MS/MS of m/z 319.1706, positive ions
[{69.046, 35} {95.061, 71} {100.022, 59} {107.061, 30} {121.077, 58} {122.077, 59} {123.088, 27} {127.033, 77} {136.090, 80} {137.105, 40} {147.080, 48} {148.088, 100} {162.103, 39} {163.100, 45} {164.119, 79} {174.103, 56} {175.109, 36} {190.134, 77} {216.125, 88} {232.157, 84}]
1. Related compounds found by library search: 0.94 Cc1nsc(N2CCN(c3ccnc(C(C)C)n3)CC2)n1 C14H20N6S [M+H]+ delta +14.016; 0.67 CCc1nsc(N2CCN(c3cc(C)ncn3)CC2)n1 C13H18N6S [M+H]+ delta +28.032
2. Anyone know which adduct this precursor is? [M+H]+
3. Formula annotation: C15H22N6S
4. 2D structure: CCc1nsc(N2CCN(c3ccnc(C(C)C)n3)CC2)n1
5. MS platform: Bruker timsTOF Pro 2
6. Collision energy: 60 eV
7. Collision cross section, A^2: 182.7
